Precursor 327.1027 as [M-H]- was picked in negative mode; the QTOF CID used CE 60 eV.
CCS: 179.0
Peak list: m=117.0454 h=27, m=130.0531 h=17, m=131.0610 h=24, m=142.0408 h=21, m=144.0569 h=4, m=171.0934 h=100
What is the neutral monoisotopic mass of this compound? 328.1091
Proposed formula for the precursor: C17H16ClN4O-
Exercise: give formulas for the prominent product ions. 171.0934 C11H11N2-, 144.0569 C8H6N3-, 142.0408 C8H4N3-, 131.0610 C8H7N2-, 130.0531 C8H6N2-, 117.0454 C7H5N2-
Give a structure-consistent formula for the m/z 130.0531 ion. C8H6N2-
Determine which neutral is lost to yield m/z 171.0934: C6H5ClN2O
Which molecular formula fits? C17H17ClN4O
Unsaturation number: 11
Substructures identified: amide; benzene ring; pyridine; imidazole; aryl chloride
Suggested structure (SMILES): CC(C)C(NC(=O)c1ccncc1Cl)c1nc2ccccc2[nH]1
